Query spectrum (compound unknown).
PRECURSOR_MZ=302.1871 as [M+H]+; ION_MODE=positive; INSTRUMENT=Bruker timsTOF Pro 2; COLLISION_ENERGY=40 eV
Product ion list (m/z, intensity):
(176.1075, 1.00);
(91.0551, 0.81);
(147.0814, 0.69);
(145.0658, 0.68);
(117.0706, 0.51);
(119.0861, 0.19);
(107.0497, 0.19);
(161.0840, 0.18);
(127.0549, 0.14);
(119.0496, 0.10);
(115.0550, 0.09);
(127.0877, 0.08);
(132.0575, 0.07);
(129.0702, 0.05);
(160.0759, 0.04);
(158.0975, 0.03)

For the [M+H]+ case the neutral comes to 302.1871 - 1.0073 = 301.1798 Da.
Within 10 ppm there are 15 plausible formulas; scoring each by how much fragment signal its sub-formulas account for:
C17H23N3O2 +2.6 ppm, 100%
C10H20FN9O +7.8 ppm, 79%
C12H21F2N7 -9.4 ppm, 74%
Final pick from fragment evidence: C17H23N3O2, at +2.6 ppm, RDBE 8.
Candidate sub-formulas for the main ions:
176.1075 C11H14NO+, loss of C6H10N2O
161.0840 C10H11NO+, loss of C7H13N2O
147.0814 C10H11O+, loss of C7H13N3O
145.0658 C10H9O+, loss of C7H15N3O
127.0549 C10H7+, loss of C7H17N3O2
119.0861 C9H11+, loss of C8H13N3O2
117.0706 C9H9+, loss of C8H15N3O2
107.0497 C7H7O+, loss of C10H17N3O
91.0551 C7H7+, loss of C10H17N3O2; benzyl/tropylium
Cleavage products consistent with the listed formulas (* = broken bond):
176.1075 *CNC1CCc2ccccc2OC1
161.0840 *NC1CCc2ccccc2OC1
147.0814 *C1CCc2ccccc2OC1
145.0658 *C1CCc2ccccc2OC1
The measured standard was N-[(3-tert-butyl-1,2,4-oxadiazol-5-yl)methyl]-2,3,4,5-tetrahydro-1-benzoxepin-3-amine (C17H23N3O2), SMILES CC(C)(C)c1noc(CNC2CCc3ccccc3OC2)n1.
